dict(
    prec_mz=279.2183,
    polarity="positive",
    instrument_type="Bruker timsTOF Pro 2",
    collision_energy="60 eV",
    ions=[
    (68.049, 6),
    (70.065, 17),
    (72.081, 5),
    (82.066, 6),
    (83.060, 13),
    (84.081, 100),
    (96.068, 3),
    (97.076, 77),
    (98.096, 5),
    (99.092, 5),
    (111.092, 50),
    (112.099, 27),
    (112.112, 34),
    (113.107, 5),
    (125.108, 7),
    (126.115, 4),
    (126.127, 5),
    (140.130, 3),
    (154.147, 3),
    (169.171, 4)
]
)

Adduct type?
[M+H]+
Parent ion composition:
C15H27N4O+
Peak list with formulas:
111.092 C6H11N2+; 97.076 C5H9N2+; 84.081 C5H10N+
The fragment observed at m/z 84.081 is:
C5H10N+
Which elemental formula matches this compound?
C15H26N4O
Please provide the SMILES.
CC(C)CN1CCN(C(C)c2nc(C3CC3)no2)CC1
Name:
1-[1-(3-cyclopropyl-1,2,4-oxadiazol-5-yl)ethyl]-4-(2-methylpropyl)piperazine
